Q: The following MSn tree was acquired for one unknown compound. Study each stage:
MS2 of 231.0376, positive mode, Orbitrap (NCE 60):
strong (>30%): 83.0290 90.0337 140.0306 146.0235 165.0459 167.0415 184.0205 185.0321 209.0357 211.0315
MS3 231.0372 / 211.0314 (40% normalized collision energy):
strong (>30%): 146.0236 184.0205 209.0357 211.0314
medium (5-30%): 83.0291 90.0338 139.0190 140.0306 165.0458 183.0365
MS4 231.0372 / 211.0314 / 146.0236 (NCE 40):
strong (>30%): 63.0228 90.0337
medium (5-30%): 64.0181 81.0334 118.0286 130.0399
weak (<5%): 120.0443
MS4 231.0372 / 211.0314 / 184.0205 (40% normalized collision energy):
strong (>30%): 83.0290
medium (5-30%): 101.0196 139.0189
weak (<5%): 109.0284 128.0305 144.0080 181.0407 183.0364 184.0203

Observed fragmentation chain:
C9H6F3N2O2+, minus FH gives C9H5F2N2O2+, minus CHF2N gives C8H4NO2+
C9H6F3N2O2+, minus FH gives C9H5F2N2O2+, minus CHN gives C8H4F2NO2+
{"adduct": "[M+H]+", "formula": "C9H5F3N2O2", "smiles": "O=C(O)c1ccc2nc(C(F)(F)F)[nH]c2c1"}
